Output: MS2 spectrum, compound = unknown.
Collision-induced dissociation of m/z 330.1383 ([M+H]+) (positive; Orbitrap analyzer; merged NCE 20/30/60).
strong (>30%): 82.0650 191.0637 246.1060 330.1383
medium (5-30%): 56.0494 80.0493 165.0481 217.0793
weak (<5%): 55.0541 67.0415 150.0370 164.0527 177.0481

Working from [M+H]+: M = 330.1383 - 1.0073 = 329.1310 Da.
How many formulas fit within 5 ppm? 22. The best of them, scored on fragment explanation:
C16H19N5OS 0.0 ppm, 100%
C10H18F3N5O4 -0.2 ppm, 89%
C8H21ClFN9S -0.9 ppm, 90%
C13H20FN5O2S -3.5 ppm, 100%
Coverage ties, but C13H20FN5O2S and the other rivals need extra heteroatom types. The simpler C16H19N5OS is right (0.0 ppm; RDBE 10).
Given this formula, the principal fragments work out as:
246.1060 C13H16N3S+, loss of C3H4N2O
217.0793 C12H13N2S+, loss of C4H7N3O
191.0637 C10H11N2S+, loss of C6H9N3O
165.0481 C8H9N2S+, loss of C8H11N3O
82.0650 C5H8N+, loss of C11H12N4OS
80.0493 C5H6N+, loss of C11H14N4OS
56.0494 C3H6N+, loss of C13H14N4OS
Substructure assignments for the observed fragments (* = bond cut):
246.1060 *CN1CCN(c2nc3c(C)cccc3s2)CC1
217.0793 *CCN(CC*)c1nc2c(C)cccc2s1
165.0481 *N(*)c1nc2c(C)cccc2s1
This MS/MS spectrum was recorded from Cc1nnc(CN2CCN(c3nc4c(C)cccc4s3)CC2)o1, which has the formula C16H19N5OS.
